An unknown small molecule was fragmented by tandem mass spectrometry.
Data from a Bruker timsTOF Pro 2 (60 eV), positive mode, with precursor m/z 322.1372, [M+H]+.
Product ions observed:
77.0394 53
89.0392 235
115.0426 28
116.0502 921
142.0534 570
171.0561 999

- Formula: C16H17F2N3O2
- Can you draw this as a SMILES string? O=C(c1ccn(-c2ccccc2)n1)N1CCC(O)(C(F)F)CC1
- Give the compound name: 4-(difluoromethyl)-1-(1-phenyl-1H-pyrazole-3-carbonyl)piperidin-4-ol
